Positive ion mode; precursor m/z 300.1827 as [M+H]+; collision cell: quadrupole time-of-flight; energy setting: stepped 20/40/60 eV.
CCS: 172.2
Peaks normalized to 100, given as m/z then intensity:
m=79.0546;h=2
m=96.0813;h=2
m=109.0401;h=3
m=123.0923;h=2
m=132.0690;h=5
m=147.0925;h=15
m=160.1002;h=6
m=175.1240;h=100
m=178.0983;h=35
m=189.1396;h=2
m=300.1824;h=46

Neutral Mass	299.1746
Precursor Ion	C16H22N5O+
Fragments	178.0983 C9H12N3O+, 175.1240 C11H15N2+, 160.1002 C10H12N2+, 147.0925 C9H11N2+, 132.0690 C8H8N2+
Formula	C16H21N5O
Rdbe	9
Groups	methoxy; aniline nitrogen; pyrrolidine; imidazole; pyrimidine
Smiles	COc1ccnc(N2CCCC2c2nc3c([nH]2)CCCC3)n1
Name	2-[1-(4-methoxypyrimidin-2-yl)pyrrolidin-2-yl]-4,5,6,7-tetrahydro-1H-1,3-benzodiazole
